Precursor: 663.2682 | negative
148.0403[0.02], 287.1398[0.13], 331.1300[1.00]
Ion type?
[2M-H]-
Candidate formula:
C17H20N2O5
What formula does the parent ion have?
C34H39N4O10-
What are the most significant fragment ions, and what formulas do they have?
331.1300 C17H19N2O5-, 287.1398 C16H19N2O3-
Assigned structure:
CC1CCC(NC(=O)c2ccc3c(c2)NC(=O)CO3)(C(=O)O)CC1
Instrument:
Bruker timsTOF Pro 2
Collision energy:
40 eV
Collision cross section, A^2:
255.7
